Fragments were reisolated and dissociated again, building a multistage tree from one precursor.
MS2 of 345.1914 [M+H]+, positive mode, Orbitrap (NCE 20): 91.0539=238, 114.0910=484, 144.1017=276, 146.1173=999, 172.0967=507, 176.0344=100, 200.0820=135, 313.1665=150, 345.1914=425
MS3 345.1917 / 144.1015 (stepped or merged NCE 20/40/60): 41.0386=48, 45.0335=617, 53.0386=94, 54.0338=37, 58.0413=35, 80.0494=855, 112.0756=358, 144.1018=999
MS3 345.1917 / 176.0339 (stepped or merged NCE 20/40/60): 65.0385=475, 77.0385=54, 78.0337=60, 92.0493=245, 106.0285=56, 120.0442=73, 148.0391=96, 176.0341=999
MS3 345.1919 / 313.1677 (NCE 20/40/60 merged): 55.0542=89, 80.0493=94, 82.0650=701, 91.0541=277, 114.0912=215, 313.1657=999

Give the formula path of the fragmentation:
C18H25N4O3+, minus C11H11N3O gives C7H14NO2+
C18H25N4O3+, minus CH4O gives C17H21N4O2+
{"formula": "C18H24N4O3", "smiles": "COCC1CC(OC)CN1C(=O)Nc1cnn(Cc2ccccc2)c1"}
